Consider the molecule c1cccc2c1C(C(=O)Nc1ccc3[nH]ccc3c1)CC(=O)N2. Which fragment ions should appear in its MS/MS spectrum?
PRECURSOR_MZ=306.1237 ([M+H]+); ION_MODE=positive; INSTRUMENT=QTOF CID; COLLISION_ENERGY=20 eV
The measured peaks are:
STRONG (over 30%): 146.061 [C9H8NO+]; 133.077 [C8H9N2+] | MEDIUM (5 to 30%): 306.124 [C18H16N3O2+]; 288.114 [C18H14N3O+]; 260.119 [C17H14N3+]; 174.055 [C10H8NO2+] | WEAK (up to 5%): 128.050 [C9H6N+]
